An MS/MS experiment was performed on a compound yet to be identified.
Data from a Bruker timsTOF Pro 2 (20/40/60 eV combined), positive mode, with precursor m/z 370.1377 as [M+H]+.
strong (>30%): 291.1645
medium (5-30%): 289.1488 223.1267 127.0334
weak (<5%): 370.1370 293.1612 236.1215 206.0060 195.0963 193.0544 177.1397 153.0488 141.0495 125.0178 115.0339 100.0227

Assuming [M+H]+, subtracting the adduct gives 370.1377 - 1.0073 = 369.1304 Da for the neutral.
10 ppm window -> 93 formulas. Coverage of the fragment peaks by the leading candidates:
C18H22F2NO3P -0.3 ppm, 99%
C10H18F3N9OS -0.8 ppm, 100%
C15H23N5O2S2 +3.0 ppm, 98%
C12H19ClF3N7O +3.4 ppm, 100%
C11H23N5O7S -3.8 ppm, 99%
Equally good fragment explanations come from C15H23N5O2S2 and C10H18F3N9OS. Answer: C15H23N5O2S2, with +3.0 ppm error and RDBE 7.
Top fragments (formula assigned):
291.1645 C15H23N4S+, loss of HNO2S
289.1488 C15H21N4S+, loss of H3NO2S
223.1267 C12H19N2S+, loss of C3H5N3O2S
127.0334 C5H7N2S+, loss of C10H17N3O2S
Pieces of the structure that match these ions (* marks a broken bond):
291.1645 *c1sc(N2CCC(CCCn3ccnc3)CC2)nc1C
289.1488 *c1sc(N2CCC(CCCn3ccnc3)CC2)nc1C
223.1267 *CCCC1CCN(c2nc(C)c(*)s2)CC1
Pretty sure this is Cc1nc(N2CCC(CCCn3ccnc3)CC2)sc1S(N)(=O)=O - formula checks out as C15H23N5O2S2.
